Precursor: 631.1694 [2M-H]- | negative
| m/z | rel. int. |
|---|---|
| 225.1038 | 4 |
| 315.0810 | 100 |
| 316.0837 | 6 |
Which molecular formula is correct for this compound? C16H16N2O3S
Major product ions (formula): 315.0810 C16H15N2O3S-; 225.1038 C14H13N2O-
Present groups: carboxylic acid; amide; thioether; benzene ring; pyridine
Annotation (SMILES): Cc1cc(C(=O)NC2(C(=O)O)CCSC2)c2ccccc2n1
Substance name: 3-(2-methylquinoline-4-amido)thiolane-3-carboxylic acid
Instrument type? Bruker timsTOF Pro 2
Collision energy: 20 eV
Collision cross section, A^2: 240.5
